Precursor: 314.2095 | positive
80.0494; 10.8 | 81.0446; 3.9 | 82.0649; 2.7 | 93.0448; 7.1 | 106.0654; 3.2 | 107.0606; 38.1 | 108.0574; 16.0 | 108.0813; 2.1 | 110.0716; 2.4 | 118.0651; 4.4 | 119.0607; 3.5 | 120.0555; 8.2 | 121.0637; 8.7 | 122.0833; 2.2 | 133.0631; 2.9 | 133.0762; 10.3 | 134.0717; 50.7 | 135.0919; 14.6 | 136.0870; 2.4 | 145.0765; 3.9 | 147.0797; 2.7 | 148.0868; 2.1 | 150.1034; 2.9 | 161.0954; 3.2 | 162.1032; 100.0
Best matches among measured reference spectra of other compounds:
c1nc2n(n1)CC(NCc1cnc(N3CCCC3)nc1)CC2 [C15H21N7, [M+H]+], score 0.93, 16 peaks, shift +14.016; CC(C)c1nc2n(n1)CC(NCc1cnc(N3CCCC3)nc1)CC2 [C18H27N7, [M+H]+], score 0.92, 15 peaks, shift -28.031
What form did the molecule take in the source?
[M+H]+
Neutral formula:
C16H23N7
MS2 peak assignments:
162.1032 C9H12N3+, 134.0717 C7H8N3+, 133.0762 C8H9N2+, 121.0637 C6H7N3+, 120.0555 C6H6N3+, 108.0574 C5H6N3+, 107.0606 C6H7N2+, 93.0448 C5H5N2+
What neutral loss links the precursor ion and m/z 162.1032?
C7H12N4
In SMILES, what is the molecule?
Cc1nc2n(n1)CC(NCc1cnc(N3CCCC3)nc1)CC2
Instrument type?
Bruker timsTOF Pro 2
Collision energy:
60 eV
Collision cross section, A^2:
171.8
